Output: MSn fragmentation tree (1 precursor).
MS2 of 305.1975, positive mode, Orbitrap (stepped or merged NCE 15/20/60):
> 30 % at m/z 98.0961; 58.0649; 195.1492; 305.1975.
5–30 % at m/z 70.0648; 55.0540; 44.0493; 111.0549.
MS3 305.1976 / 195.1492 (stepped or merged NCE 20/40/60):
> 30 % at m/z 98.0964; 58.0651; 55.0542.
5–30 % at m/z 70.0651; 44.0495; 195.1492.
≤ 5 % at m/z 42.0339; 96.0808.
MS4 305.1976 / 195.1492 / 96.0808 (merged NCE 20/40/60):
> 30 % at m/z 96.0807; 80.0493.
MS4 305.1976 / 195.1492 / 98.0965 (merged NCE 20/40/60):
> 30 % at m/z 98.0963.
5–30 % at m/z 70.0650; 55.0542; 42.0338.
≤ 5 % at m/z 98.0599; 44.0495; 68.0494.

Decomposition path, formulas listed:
C16H25N4O2+, minus C5H6N2O gives C11H19N2O+, minus C5H9NO gives C6H10N+
C16H25N4O2+, minus C5H6N2O gives C11H19N2O+, minus C5H7NO gives C6H12N+
Adduct: [M+H]+
Formula: C16H24N4O2
Smiles: Cc1cnc(OC2CCN(CC3CC(=O)N(C)C3)CC2)nc1
